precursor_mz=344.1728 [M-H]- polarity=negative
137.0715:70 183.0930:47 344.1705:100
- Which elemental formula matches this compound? C17H23N5O3
- What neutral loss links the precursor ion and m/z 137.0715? C10H13N3O2
- rdbe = 9
- Give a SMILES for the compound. Cc1nn(C)c(=O)c(C(=O)Nc2cc(C3CCCOC3)nn2C)c1C
- Which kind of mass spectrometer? Orbitrap ID-X
- CE: merged NCE 20/30/60
